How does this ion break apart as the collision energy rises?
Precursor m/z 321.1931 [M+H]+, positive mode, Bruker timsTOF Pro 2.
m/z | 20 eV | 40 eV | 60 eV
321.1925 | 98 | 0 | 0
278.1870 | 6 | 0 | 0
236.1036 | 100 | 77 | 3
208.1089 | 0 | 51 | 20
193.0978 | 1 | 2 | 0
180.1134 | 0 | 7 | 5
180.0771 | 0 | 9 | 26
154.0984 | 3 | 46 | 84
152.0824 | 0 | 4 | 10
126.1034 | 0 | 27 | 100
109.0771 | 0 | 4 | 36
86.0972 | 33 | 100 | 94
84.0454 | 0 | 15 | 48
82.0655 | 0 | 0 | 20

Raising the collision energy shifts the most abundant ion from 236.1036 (C11H14N3O3+) to 126.1034 (C6H12N3+).
Give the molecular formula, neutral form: C16H24N4O3. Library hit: 1-(2-methylpropyl)-4-[3-(1,2,4-oxadiazol-3-yl)piperidine-1-carbonyl]pyrrolidin-2-one. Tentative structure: CC(C)CN1CC(C(=O)N2CCCC(c3ncon3)C2)CC1=O.
